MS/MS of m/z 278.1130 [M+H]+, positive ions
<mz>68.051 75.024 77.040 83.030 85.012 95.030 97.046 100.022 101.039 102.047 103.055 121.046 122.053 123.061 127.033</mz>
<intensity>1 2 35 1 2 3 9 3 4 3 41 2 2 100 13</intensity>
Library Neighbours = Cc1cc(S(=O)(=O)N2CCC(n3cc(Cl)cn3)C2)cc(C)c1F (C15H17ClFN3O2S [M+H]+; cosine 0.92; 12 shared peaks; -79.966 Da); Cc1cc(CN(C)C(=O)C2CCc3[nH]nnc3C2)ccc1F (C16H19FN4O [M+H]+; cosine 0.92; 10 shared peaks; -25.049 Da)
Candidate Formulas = C10H19ClF3NO2 (+0.3 ppm), C8H15F4N3O3 (+2.8 ppm), C14H16FN3S (+3.0 ppm); 22 CHNOPSFCl formulas within 10 ppm
Formula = C14H16FN3S
Fragments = 123.061 C8H8F+, 103.055 C8H7+, 77.040 C6H5+
Diagnostic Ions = 77.040 = phenyl
Groups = secondary amine; benzene ring; aryl fluoride
Smiles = c1cc(CNCc2nnc(C3CC3)s2)cc(F)c1C
Instrument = Bruker timsTOF Pro 2
Collision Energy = 60 eV
Ccs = 163.2
